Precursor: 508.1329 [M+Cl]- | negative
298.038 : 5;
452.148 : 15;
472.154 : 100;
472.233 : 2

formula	C23H25ClFN5O3
class	Carboxylic acids and derivatives / Amino acids, peptides, and analogues
smiles	CNC(=O)CN1CCC(Oc2cc3c(Nc4cccc(Cl)c4F)ncnc3cc2OC)CC1
name	Sapitinib
instrument	Orbitrap ID-X
collision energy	20% (normalized)
